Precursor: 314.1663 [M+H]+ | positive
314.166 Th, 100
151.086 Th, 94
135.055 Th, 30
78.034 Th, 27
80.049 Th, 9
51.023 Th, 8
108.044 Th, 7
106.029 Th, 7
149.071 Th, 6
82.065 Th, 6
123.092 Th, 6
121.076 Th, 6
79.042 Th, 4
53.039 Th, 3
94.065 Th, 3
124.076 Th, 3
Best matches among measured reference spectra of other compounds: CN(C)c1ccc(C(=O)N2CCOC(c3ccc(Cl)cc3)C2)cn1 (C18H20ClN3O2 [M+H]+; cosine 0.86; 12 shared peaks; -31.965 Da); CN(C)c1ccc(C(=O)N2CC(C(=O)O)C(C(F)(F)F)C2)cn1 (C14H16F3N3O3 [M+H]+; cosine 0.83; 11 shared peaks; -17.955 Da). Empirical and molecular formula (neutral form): C18H20FN3O. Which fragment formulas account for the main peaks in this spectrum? 151.086 C8H11N2O+, 135.055 C7H7N2O+, 78.034 C5H4N+. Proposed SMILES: CN(C)c1ccc(C(=O)N2CCC(c3ccccc3F)C2)cn1. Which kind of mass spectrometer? Orbitrap ID-X, MSn scans merged into one pseudo-MS2. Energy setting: NCE 20/40/45/60 merged.
